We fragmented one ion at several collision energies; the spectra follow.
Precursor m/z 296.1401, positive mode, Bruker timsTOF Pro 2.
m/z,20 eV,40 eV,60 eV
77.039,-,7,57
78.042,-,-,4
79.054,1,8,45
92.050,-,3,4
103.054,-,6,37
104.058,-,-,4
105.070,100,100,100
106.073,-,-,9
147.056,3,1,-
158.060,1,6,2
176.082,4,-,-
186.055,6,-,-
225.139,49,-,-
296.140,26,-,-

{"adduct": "[M+H-NH3]+", "fragments": "225.139 C15H17N2+, 105.070 C8H9+, 103.054 C8H7+, 79.054 C6H7+, 77.039 C6H5+", "formula": "C17H20N4O2", "name": "(2-{[(3-methylphenyl)methyl][(pyridin-2-yl)methyl]amino}acetyl)urea", "smiles": "Cc1cccc(CN(CC(=O)NC(N)=O)Cc2ccccn2)c1"}
